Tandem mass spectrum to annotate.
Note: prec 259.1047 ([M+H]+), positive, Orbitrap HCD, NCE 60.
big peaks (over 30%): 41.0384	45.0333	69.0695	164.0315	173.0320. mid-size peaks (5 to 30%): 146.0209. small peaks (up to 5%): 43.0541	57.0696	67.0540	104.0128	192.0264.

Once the [M+H]+ adduct is accounted for, M = 259.1047 - 1.0073 = 258.0974 Da.
Mass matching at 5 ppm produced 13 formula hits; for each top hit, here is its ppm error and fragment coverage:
C10H10N8O -1.3 ppm, 99%
C12H13F3N2O -2.2 ppm, 99%
C7H19N2O6P -2.5 ppm, 98%
C7H19FN4OS2 -3.9 ppm, 98%
Fragments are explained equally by C12H13F3N2O and C10H10N8O; identified formula C12H13F3N2O (-2.2 ppm, RDBE 6).
Given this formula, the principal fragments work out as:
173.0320 C7H4F3N2+, loss of C5H10O
146.0209 C6H3F3N+, loss of C6H11NO
69.0695 C5H9+, loss of C7H5F3N2O
45.0333 C2H5O+, loss of C10H9F3N2
43.0541 C3H7+, loss of C9H7F3N2O
41.0384 C3H5+, loss of C9H9F3N2O
Give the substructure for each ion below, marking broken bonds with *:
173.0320 *N=C(*)c1cc(C(F)(F)F)ccn1
146.0209 *c1cc(C(F)(F)F)ccn1
69.0695 *CC(*)C(C)C
This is (S)-4-Isopropyl-2-(4-(trifluoromethyl)pyridin-2-yl)-4,5-dihydrooxazole (C12H13F3N2O): CC(C)C1COC(c2cc(C(F)(F)F)ccn2)=N1
